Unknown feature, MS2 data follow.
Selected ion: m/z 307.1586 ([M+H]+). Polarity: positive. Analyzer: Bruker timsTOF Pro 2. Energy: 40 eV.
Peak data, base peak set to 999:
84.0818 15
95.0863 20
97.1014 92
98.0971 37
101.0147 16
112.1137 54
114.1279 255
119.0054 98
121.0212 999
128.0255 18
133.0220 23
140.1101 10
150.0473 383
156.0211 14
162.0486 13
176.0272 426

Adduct [M+H]+ -> M = 307.1586 - 1.0073 = 306.1513 Da
26 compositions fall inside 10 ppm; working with C12H20F2N4O3 (+3.2 ppm; RDBE 4).
With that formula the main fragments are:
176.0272 C5H4F2N3O2+, loss of C7H17NO
150.0473 C4H6F2N3O+, loss of C8H15NO2
121.0212 C3H3F2N2O+, loss of C9H18N2O2
119.0054 C3HF2N2O+, loss of C9H20N2O2
114.1279 C7H16N+, loss of C5H5F2N3O3
112.1137 C7H14N+, loss of C5H7F2N3O3
98.0971 C6H12N+, loss of C6H9F2N3O3
97.1014 C7H13+, loss of C5H8F2N4O3
Each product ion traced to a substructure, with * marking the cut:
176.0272 *C(=O)NCc1nc(C(F)F)no1
150.0473 *NCc1nc(C(F)F)no1
121.0212 *c1nc(C(F)F)no1
119.0054 *c1nc(C(F)F)no1
We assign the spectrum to 1-{[3-(difluoromethyl)-1,2,4-oxadiazol-5-yl]methyl}-3-(3-ethyl-2-hydroxypentyl)urea, formula C12H20F2N4O3, SMILES CCC(CC)C(O)CNC(=O)NCc1nc(C(F)F)no1.
